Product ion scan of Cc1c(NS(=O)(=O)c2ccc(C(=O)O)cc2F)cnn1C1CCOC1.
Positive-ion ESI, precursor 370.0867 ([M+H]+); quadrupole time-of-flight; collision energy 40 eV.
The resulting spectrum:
major at m/z 71.050 [C4H7O+]	96.056	97.064	136.088	137.095	300.045 [C11H11FN3O4S+].
moderate at m/z 70.053	95.060 [C5H7N2+]	98.072 [C4H8N3+]	108.056	110.072	112.076	119.060 [C7H7N2+]	138.066 [C6H8N3O+]	166.099	167.106	186.987 [C7H4FO3S+]	340.076 [C14H15FN3O4S+]	370.089 [C15H17FN3O5S+].
minor at m/z 140.095 [C7H12N2O+].
CCS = 184.7
